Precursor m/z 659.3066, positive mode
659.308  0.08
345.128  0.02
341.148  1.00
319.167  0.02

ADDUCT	[2M+Na]+
FORMULA	C17H22N2O4
INSTRUMENT	Bruker timsTOF Pro 2
COLLISION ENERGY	20 eV
CCS	250.9
